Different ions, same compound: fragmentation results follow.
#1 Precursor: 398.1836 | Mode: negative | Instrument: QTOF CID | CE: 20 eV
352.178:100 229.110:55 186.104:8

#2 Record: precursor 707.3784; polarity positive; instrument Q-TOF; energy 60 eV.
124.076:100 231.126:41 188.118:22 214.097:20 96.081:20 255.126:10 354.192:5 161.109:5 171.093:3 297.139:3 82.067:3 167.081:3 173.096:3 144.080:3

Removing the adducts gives 353.1854 from 398.1836 as [M+HCOO]-; 353.1856 from 707.3784 as [2M+H]+.
1. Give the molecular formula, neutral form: C19H23N5O2
2. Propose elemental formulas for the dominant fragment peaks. from the [M+HCOO]- precursor, 352.178 C19H22N5O2-, 229.110 C12H13N4O-, 186.104 C11H12N3-
3. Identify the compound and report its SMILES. Cc1ccc(-n2cc(NC(=O)NC3CC(=O)N(C4CC4)C3)cn2)c(C)c1
